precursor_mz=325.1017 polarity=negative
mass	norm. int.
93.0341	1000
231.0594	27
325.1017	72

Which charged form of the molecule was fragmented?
[M-H]-
What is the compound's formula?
C18H18N2O2S
Ion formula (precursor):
C18H17N2O2S-
Give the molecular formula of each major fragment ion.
93.0341 C6H5O-
Unsaturation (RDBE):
11
What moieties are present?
amide; nitrile; benzene ring; thiophene
Enter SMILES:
N#Cc1c(NC(=O)CCOc2ccccc2)sc2c1CCCC2
Which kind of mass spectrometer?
Orbitrap ID-X
CE:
NCE 30%
